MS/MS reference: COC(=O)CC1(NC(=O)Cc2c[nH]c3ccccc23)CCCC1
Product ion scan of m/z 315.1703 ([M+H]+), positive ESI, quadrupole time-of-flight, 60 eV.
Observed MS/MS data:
|m/z|int|label|
|---:|---:|---:|
|77.040|41|C6H5+|
|79.055|31|C6H7+|
|81.071|71|C6H9+|
|103.055|95||
|128.050|31|C9H6N+|
|130.066|1000|C9H8N+|
CCS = 169.3
